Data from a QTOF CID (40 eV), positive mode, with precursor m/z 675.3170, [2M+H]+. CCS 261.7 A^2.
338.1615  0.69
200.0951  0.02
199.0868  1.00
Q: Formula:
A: C18H19N5O2
Q: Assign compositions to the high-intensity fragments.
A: 338.1615 C18H20N5O2+, 199.0868 C12H11N2O+
Q: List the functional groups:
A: amide, benzene ring, pyrazole
Q: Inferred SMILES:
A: Cc1cc(C)n(-c2ccc(C(=O)NCc3nnc(C4CC4)o3)cc2)n1
Q: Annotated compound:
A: N-[(5-cyclopropyl-1,3,4-oxadiazol-2-yl)methyl]-4-(3,5-dimethyl-1H-pyrazol-1-yl)benzamide
